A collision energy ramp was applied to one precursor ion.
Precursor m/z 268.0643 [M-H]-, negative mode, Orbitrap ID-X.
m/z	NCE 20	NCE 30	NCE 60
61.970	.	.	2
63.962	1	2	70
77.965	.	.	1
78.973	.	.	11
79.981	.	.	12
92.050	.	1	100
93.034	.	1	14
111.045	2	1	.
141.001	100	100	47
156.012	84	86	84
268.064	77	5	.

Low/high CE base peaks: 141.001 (C6H5O2S-) / 92.050 (C6H6N-).
{"fragments": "156.012 C6H6NO2S-; 141.001 C6H5O2S-; 93.034 C6H5O-; 92.050 C6H6N-; 79.981 H2NO2S-; 78.973 HNO2S-; 63.962 O2S-", "formula": "C12H15NO4S", "smiles": "O=C(O)C1(NS(=O)(=O)c2ccccc2)CCCC1"}
